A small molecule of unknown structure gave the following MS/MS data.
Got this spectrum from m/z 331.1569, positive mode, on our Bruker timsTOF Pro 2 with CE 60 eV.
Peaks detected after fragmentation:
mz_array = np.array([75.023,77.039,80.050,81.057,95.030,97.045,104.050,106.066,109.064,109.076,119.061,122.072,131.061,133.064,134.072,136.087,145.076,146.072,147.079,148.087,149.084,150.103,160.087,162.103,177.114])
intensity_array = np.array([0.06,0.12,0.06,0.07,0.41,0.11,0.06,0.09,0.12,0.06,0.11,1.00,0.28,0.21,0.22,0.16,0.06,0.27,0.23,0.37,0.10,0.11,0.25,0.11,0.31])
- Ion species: [M+H]+
- Empirical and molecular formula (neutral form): C17H19FN4O2
- Report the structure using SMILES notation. Nc1nccc(C2CCCN(C(=O)COc3ccc(F)cc3)C2)n1
